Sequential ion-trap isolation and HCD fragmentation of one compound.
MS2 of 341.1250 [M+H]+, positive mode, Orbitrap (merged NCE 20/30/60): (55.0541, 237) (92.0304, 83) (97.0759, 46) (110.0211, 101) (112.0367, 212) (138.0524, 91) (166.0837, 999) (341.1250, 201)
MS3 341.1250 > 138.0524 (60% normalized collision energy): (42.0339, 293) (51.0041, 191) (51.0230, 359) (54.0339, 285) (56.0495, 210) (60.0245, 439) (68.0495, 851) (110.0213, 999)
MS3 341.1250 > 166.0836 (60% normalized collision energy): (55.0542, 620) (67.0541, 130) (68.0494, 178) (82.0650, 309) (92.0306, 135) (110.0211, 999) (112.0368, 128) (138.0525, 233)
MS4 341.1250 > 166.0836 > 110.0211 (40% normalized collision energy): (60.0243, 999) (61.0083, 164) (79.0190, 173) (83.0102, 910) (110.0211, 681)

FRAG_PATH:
C12H20F3N4O2S+ -(C7H13N3O2S)-> C5H7F3N+
C12H20F3N4O2S+ -(C5H9N3O2S)-> C7H11F3N+ -(C4H8)-> C3H3F3N+
{"formula": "C12H19F3N4O2S", "smiles": "Cc1cnn(C)c1S(=O)(=O)NC1CCN(CC(F)(F)F)CC1"}
